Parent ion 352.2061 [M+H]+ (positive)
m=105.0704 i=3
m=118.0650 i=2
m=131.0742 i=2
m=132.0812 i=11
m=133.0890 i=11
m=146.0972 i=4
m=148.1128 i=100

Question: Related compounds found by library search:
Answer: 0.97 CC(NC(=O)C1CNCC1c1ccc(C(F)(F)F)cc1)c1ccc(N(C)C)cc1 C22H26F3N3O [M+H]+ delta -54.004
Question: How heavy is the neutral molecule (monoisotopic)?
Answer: 351.1980
Question: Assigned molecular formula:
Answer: C18H29N3O2S
Question: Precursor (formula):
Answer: C18H30N3O2S+
Question: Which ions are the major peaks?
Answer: 148.1128 C10H14N+, 146.0972 C10H12N+, 133.0890 C9H11N+, 132.0812 C9H10N+, 105.0704 C8H9+
Question: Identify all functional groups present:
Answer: aniline nitrogen; sulfonamide; benzene ring; piperidine; piperazine
Question: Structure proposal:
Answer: Cc1ccc(N2CCN(S(=O)(=O)N3CCC(C)CC3)CC2)c(C)c1
Question: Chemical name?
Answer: 1-(2,4-dimethylphenyl)-4-[(4-methylpiperidin-1-yl)sulfonyl]piperazine
Question: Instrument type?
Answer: Bruker timsTOF Pro 2
Question: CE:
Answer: 60 eV
Question: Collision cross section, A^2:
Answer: 183.6
